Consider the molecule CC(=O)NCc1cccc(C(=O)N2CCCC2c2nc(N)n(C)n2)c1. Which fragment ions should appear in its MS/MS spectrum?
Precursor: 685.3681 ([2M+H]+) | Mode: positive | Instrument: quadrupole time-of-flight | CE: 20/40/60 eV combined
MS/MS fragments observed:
strong (>30%): 343.189 [C17H23N6O2+]
medium (5-30%): 151.098 [C7H11N4+] 176.071 [C10H10NO2+]
weak (<5%): 284.151 [C15H18N5O+]
Collision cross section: 250.7
